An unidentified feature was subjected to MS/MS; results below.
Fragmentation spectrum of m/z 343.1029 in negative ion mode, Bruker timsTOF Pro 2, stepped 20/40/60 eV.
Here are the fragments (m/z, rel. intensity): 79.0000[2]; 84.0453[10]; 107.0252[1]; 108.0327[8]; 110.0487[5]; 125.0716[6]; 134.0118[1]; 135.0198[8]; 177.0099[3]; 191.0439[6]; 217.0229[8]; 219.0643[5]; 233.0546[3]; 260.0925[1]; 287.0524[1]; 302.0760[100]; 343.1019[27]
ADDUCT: [M-H]-
FORMULA: C14H15F3N4O3
SMILES: Cc1noc(C)c1N(C)C(=O)Nc1ccc(OCC(F)(F)F)nc1
